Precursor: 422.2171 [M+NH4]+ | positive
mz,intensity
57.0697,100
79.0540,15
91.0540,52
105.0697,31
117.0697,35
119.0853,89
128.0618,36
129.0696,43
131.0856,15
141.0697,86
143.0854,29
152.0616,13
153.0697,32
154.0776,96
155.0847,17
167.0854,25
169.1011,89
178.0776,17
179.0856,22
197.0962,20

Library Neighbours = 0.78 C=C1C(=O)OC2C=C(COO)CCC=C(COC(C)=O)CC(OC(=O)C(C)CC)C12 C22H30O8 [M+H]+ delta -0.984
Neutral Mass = 404.1835
Candidate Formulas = C22H28O7 (-0.6 ppm), C13H30FN4O7P (-0.8 ppm), C15H31ClF2N4O2S (+2.1 ppm), C19H29FO8 (-3.4 ppm), C16H33ClO9 (+4.9 ppm); 58 CHNOPSFCl formulas within 5 ppm
Formula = C22H28O7
Fragments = 197.0962 C14H13O+, 57.0697 C4H9+
Rdbe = 9
Instrument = Orbitrap ID-X
Collision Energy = 60% (normalized)
